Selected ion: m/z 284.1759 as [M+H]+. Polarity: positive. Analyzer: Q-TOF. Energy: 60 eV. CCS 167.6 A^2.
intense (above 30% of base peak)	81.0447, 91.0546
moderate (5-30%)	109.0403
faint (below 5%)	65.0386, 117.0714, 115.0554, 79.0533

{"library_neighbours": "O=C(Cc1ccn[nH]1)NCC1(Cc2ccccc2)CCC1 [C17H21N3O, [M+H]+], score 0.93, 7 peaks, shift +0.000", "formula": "C17H21N3O", "precursor_ion": "C17H22N3O+", "groups": "amide; benzene ring; pyrazole", "smiles": "O=C(Cc1ccn[nH]1)NC1(Cc2ccccc2)CCCC1"}
